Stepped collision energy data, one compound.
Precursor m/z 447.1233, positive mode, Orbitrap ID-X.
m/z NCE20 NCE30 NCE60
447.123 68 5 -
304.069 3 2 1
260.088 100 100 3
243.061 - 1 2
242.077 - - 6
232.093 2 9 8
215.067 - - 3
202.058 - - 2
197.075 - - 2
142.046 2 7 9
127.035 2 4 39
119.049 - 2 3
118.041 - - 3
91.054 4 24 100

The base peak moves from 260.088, C15H12F2NO+, at the lowest energy to 91.054, C7H7+, at the highest.
{"adduct": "[M+H]+", "formula": "C22H15F5N4O", "smiles": "O=C(NCc1ccc(F)cc1F)c1ccc(Cn2c(C(F)(F)F)nc3cccnc32)cc1", "name": "N-[(2,4-DIFLUOROPHENYL)METHYL]-4-{[2-(TRIFLUOROMETHYL)-3H-IMIDAZO[4,5-B]PYRIDIN-3-YL]METHYL}BENZAMIDE"}
